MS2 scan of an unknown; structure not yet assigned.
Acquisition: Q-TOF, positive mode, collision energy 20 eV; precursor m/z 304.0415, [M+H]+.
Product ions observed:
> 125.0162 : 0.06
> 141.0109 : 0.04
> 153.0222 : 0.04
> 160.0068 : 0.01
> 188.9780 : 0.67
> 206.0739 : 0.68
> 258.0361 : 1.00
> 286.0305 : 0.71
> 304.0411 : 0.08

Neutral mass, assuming [M+H]+: 304.0415 - 1.0073 = 303.0342 Da.
Taking C12H14ClNO4S from the 60 candidates at 10 ppm (+3.4 ppm error, RDBE 6).
My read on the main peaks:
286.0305 C12H13ClNO3S+, loss of water (H2O)
258.0361 C11H13ClNO2S+, loss of formic acid (or H2O + CO) (CH2O2)
188.9780 C7H6ClO2S+, loss of C5H9NO2
125.0162 C7H6Cl+, loss of C5H9NO4S; chlorobenzyl
The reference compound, Cc1ccc(S(=O)(=O)N2CCC(C(=O)O)C2)c(Cl)c1, has the formula C12H14ClNO4S.
Exact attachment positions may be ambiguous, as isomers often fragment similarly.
